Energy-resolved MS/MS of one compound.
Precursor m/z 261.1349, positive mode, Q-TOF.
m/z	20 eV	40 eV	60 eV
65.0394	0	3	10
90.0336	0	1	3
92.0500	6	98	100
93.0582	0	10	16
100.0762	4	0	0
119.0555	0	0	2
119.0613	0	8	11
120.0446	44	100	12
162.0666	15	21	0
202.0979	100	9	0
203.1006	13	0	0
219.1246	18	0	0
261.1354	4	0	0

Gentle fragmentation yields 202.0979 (C11H12N3O+) as the main ion, while stronger fragmentation makes 92.0500 (C6H6N+) the main ion.
{"adduct": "[M+H]+", "fragments": "219.1246 C11H15N4O+; 202.0979 C11H12N3O+; 162.0666 C8H8N3O+; 93.0582 C6H7N+; 92.0500 C6H6N+", "formula": "C13H16N4O2", "name": "N-{2-[5-(6-methylpyridin-3-yl)-1,2,4-oxadiazol-3-yl]propan-2-yl}acetamide", "smiles": "CC(=O)NC(C)(C)c1noc(-c2ccc(C)nc2)n1"}
